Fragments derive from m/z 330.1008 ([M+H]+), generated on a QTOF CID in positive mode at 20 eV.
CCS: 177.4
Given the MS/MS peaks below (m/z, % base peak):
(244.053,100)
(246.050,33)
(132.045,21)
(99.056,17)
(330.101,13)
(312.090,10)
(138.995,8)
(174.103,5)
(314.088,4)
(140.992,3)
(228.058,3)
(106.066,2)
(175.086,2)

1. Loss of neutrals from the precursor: H2O (water) to 312.090
2. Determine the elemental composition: C17H16ClN3O2
3. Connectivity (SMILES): O=C(Nc1ccccc1CN1CCNC1=O)c1cccc(Cl)c1
4. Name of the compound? 3-chloro-N-{2-[(2-oxoimidazolidin-1-yl)methyl]phenyl}benzamide
